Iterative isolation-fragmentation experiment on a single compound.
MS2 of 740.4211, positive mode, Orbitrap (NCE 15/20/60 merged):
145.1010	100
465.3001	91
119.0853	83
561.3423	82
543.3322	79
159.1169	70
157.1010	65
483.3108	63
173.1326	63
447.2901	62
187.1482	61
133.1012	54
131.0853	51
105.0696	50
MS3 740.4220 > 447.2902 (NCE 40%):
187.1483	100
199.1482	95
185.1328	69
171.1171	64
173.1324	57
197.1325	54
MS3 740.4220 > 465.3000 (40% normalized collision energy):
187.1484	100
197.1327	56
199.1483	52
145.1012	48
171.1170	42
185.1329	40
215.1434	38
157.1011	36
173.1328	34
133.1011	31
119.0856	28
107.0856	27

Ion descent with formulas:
C38H62NO13+ -(C8H23NO10)-> C30H39O3+
C38H62NO13+ -(C8H21NO9)-> C30H41O4+
1. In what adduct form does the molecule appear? [M+NH4]+
2. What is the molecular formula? C38H58O13
3. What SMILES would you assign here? CC(=O)OC1C(O)CC2(C)C(CCC3(C)C2CC=C2C4C5(CCC(COC6OC(CO)C(O)C(O)C6O)(OC5=O)C4(C)O)C(O)CC23C)C1(C)C
